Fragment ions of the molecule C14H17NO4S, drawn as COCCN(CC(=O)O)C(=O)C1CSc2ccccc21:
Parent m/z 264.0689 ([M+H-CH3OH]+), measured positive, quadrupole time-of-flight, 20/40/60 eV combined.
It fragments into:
faint (below 5%)	137.0239 [C7H5O3+]
moderate (5-30%)	102.0549 [C4H8NO2+]
intense (above 30% of base peak)	264.0697 [C13H14NO3S+], 130.0501 [C5H8NO3+], 135.0264 [C8H7S+], 91.0544 [C7H7+]
